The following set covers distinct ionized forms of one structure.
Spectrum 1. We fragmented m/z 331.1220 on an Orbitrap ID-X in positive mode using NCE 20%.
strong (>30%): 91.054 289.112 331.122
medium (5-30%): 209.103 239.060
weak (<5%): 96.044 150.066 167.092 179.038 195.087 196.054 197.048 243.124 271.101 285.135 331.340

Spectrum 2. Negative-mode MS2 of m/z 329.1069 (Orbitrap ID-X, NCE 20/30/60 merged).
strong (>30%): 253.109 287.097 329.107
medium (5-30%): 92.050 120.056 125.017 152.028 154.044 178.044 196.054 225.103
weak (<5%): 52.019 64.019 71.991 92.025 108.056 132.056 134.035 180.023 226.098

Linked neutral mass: 330.1147 from 331.1220 as [M+H]+, 330.1142 from 329.1069 as [M-H]-
{"formula": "C16H18N4O2S", "fragments": "from the [M+H]+ precursor, 289.112 C14H17N4OS+, 243.124 C13H15N4O+, 239.060 C9H11N4O2S+, 209.103 C9H13N4O2+, 91.054 C7H7+", "smiles": "CC(=O)Nc1c2c(nn1CC(=O)NCc1ccccc1)CSC2"}
